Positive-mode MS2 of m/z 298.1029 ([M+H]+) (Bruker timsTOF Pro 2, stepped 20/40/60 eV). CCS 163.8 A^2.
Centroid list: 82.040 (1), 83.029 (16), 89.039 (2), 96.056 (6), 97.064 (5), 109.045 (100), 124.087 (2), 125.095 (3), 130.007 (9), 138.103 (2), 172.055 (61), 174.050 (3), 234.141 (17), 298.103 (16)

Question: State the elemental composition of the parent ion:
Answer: C13H17FN3O2S+
Question: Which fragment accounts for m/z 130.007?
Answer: C3H4N3OS+
Question: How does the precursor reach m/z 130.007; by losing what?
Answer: C10H13FO
Question: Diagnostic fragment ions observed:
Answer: 109.045 = fluorobenzyl
Question: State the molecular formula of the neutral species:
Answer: C13H16FN3O2S
Question: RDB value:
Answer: 7
Question: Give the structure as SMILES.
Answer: c1ccc(F)cc1CS(=O)(=O)Nc1cc(CCC)[nH]n1
